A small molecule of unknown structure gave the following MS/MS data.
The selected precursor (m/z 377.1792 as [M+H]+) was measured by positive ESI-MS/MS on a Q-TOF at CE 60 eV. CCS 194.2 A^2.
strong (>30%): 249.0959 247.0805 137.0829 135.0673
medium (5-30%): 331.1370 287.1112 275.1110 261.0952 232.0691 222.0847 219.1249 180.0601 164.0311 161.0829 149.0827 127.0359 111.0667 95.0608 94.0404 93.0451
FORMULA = C19H22F2N4O2
SMILES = c1cc(NC2CCCOC2)nc(N2CCOC(c3ccc(F)c(F)c3)C2)n1
